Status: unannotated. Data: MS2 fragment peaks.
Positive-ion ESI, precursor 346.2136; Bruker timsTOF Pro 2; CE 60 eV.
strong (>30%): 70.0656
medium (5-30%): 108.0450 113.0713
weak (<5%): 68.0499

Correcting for [M+H]+, the parent compound comes out at 346.2136 - 1.0073 = 345.2063 Da.
Tolerance 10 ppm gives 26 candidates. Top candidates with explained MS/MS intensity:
C16H28FN3O4 -0.2 ppm, 100%
C19H27N3O3 +3.1 ppm, 100%
C17H24FN7 -4.1 ppm, 100%
Equal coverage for C19H27N3O3 and C17H24FN7 in the MS/MS; the formula we report is C19H27N3O3 (+3.1 ppm, RDBE 8).
With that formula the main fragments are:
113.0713 C5H9N2O+, loss of C14H19NO2
108.0450 C6H6NO+, loss of C13H22N2O2
70.0656 C4H8N+, loss of C15H20N2O3; pyrrolinium (proline/pyrrolidine immonium)
68.0499 C4H6N+, loss of C15H22N2O3
Fragmentation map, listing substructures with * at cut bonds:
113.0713 *C1CCCN1C(N)=O
108.0450 *Nc1ccc(O*)cc1
70.0656 *C1CCCN1*
68.0499 *C1CCCN1*
Identified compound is (2S)-N2-[4-(cyclohexylmethoxy)phenyl]pyrrolidine-1,2-dicarboxamide; C19H27N3O3; N1(C(N)=O)CCCC1C(=O)Nc1ccc(OCC2CCCCC2)cc1
